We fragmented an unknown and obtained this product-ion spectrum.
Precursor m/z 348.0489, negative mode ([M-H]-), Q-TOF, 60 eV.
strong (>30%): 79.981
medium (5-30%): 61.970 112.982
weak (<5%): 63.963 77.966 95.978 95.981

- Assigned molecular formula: C15H15N3O3S2
- Give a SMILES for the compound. c1(NCc2c(OC)ccc3ccccc23)ncc(S(N)(=O)=O)s1
